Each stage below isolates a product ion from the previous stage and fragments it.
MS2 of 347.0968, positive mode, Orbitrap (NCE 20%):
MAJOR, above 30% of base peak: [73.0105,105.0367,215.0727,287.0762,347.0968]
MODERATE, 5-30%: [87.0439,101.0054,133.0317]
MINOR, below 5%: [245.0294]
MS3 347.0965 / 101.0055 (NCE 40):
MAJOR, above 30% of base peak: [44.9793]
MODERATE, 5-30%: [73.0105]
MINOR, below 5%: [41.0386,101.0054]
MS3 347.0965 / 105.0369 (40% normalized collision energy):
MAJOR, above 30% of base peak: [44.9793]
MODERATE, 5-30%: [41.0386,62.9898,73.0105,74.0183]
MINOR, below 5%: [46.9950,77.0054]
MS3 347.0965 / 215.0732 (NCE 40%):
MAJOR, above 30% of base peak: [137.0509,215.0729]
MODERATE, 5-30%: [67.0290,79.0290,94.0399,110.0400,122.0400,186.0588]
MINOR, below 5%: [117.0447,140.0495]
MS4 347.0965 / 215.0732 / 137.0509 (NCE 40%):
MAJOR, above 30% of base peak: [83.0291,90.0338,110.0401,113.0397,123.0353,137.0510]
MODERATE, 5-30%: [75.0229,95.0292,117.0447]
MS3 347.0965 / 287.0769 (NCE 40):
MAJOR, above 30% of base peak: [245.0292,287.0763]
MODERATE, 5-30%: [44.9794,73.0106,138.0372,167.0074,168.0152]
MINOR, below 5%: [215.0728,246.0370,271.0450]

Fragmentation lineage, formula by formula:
C16H16FN4O2S+, minus C12H11FN4O gives C4H5OS+
C16H16FN4O2S+, minus C12H7FN4O gives C4H9OS+
C16H16FN4O2S+, minus C5H8O2S gives C11H8FN4+
C16H16FN4O2S+, minus C2H4O2 gives C14H12FN4S+
By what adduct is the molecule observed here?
[M+H]+
Which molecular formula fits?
C16H15FN4O2S
Output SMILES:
CCC(Sc1ccc2nnc(-c3cccc(F)c3)n2n1)C(=O)OC
